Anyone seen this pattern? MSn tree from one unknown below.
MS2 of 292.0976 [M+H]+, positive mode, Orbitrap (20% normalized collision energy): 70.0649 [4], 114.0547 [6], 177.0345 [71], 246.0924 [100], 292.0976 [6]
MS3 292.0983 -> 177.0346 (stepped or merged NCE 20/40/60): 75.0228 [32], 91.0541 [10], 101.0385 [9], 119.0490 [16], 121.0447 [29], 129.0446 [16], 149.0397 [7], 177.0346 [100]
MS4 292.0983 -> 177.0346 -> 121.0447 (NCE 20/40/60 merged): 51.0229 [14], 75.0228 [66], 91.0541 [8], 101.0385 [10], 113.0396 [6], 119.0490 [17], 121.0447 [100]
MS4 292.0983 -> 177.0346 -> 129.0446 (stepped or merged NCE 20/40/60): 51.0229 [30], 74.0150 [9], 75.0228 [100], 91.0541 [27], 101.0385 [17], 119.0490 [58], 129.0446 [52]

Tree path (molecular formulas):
C15H15FNO4+ -(C5H9NO2)-> C10H6FO2+ -(C2O2)-> C8H6F+
What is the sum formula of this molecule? C15H14FNO4
Proposed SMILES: OC(=O)C1CCCN1C(=O)c1oc2c(F)cccc2c1C
